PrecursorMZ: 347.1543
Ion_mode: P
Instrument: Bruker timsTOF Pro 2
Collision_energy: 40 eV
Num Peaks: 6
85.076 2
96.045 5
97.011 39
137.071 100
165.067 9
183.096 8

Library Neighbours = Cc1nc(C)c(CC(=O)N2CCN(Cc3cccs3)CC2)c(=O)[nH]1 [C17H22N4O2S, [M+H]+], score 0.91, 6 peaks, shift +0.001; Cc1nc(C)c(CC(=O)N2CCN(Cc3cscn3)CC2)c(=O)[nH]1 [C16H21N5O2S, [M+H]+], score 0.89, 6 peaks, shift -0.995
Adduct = [M+H]+
Formula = C17H22N4O2S
Fragments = 183.096 C9H15N2S+, 165.067 C8H9N2O2+, 137.071 C7H9N2O+, 97.011 C5H5S+, 96.045 C5H6NO+
Smiles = Cc1nc(C)c(CC(=O)N2CCN(Cc3ccsc3)CC2)c(=O)[nH]1
